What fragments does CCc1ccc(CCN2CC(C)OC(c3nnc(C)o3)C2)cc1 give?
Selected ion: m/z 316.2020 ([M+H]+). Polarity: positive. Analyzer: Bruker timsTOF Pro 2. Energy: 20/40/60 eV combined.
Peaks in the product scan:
| m/z | rel. int. |
|---|---|
| 77.0387 | 97 |
| 79.0544 | 114 |
| 91.0544 | 155 |
| 103.0546 | 102 |
| 105.0702 | 999 |
| 112.0761 | 20 |
| 117.0705 | 37 |
| 131.0861 | 42 |
| 133.1016 | 976 |
| 196.1080 | 27 |
| 232.1696 | 55 |
| 316.2024 | 998 |
Collision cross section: 181.1
